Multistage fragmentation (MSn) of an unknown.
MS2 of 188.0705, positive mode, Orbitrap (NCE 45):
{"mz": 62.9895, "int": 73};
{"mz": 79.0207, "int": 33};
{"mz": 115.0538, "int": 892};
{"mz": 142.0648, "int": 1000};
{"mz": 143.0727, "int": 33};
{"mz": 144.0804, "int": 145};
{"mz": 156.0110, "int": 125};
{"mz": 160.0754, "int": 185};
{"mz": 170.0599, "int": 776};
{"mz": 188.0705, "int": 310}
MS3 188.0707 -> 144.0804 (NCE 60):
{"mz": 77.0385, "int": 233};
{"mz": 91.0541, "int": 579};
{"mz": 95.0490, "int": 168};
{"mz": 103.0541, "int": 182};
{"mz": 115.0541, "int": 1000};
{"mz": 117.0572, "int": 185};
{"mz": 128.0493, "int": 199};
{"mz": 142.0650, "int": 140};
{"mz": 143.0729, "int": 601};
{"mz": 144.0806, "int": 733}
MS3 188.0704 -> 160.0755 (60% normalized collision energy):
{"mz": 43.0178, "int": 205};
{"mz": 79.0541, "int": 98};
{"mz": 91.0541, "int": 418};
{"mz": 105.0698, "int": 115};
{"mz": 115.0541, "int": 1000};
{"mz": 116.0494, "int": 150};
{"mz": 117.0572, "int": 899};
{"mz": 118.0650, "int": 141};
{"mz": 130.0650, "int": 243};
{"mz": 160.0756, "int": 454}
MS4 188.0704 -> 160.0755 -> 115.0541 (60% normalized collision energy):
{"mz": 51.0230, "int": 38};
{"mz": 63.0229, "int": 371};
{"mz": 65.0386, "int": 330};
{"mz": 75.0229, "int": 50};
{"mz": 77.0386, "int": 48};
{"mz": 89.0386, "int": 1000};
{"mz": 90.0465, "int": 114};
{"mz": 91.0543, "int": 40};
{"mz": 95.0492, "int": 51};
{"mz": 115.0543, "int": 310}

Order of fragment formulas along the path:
C11H10NO2+ -(CO2)-> C10H10N+
C11H10NO2+ -(CO)-> C10H10NO+ -(CH3NO)-> C9H7+
Question: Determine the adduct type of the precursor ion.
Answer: [M+H]+
Question: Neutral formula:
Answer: C11H9NO2
Question: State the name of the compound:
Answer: 4-methylquinoline-3-carboxylic acid
Question: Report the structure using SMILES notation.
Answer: Cc1c(C(=O)O)cnc2ccccc12
